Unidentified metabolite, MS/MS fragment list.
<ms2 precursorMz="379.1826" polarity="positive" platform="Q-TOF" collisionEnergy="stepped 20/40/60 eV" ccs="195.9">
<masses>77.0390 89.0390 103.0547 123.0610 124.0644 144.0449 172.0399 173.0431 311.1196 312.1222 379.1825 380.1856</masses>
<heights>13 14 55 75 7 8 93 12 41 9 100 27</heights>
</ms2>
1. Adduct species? [M+H]+
2. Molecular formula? C23H23FN2O2
3. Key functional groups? amide; benzene ring; aryl fluoride
4. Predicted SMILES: O=C(c1ccc(-c2cnco2)cc1)N(CCc1ccc(F)cc1)C1CCCC1
